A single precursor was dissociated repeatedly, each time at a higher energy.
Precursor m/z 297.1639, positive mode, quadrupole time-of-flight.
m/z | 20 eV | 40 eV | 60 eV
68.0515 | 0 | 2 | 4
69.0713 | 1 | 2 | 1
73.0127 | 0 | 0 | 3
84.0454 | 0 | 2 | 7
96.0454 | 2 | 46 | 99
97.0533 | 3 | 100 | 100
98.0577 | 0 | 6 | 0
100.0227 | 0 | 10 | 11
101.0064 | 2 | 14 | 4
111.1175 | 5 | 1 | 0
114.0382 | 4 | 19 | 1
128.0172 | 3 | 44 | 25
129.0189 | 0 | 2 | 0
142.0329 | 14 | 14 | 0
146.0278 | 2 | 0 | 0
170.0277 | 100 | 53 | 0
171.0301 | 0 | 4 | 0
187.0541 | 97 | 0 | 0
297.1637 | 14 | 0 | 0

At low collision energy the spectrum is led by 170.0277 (C7H8NO2S+); at high energy, 97.0533 (C5H7NO+) takes over.
{"adduct": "[M+H]+", "formula": "C15H24N2O2S", "smiles": "Cc1cc(CSCC(=O)NC2CCCCCCC2)on1"}
